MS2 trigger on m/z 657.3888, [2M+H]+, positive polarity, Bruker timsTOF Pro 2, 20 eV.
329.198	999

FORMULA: C18H24N4O2
